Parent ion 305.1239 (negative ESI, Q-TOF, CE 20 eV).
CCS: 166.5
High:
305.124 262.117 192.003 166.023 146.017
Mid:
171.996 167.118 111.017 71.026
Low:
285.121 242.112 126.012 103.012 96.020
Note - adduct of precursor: [M-H]-
Molecular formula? C12H17F3N4O2
Putative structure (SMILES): CCCC1(CNC(=O)NCc2nc(C(F)(F)F)no2)CC1
